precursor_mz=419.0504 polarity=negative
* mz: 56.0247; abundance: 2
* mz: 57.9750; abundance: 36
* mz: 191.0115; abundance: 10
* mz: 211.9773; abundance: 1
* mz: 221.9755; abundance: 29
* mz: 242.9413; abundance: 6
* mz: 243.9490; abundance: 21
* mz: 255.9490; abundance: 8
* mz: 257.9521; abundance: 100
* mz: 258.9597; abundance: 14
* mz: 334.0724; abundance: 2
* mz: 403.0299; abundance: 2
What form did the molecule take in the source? [M-H]-
Formula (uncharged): C19H18Cl2N4OS
Substructure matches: ketone, thioether, benzene ring, aryl chloride
Compound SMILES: Cc1cc(C)c(C(=O)CSc2nnc(-c3ccc(Cl)cc3Cl)n2N)c(C)c1
Exam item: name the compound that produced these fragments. 2-{[4-amino-5-(2,4-dichlorophenyl)-4H-1,2,4-triazol-3-yl]sulfanyl}-1-(2,4,6-trimethylphenyl)ethanone
Which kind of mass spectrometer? Orbitrap ID-X
Collision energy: NCE 30%
